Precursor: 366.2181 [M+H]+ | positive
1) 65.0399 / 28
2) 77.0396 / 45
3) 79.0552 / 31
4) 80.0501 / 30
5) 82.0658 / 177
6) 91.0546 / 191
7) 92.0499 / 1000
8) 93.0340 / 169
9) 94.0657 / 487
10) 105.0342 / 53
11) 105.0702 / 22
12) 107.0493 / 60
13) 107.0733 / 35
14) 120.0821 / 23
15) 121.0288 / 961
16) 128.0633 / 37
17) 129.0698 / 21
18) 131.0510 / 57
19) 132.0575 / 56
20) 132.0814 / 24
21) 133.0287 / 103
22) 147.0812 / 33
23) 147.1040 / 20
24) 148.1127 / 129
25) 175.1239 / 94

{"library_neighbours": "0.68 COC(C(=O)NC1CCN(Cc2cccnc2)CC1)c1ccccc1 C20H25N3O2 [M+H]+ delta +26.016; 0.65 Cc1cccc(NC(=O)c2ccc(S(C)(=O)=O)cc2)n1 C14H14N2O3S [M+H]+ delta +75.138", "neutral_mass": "365.2103", "formula": "C22H27N3O2", "rdbe": "11", "smiles": "O=C(NC1CCN(Cc2cccnc2)CC1)c1ccccc1OCC1CC1", "instrument": "Bruker timsTOF Pro 2", "collision_energy": "60 eV", "ccs": "191.7"}
